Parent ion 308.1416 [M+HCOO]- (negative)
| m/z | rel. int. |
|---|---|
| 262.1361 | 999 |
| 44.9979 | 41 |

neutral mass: 263.1434
formula: C14H18FN3O
fragments: 262.1361 C14H17FN3O-
neutral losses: CH2O2 (formic acid from the adduct) to 262.1361
smiles: O=C(Nc1ccc(F)nc1)N1CC2CCCC(C2)C1
instrument: Orbitrap ID-X
collision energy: NCE 20
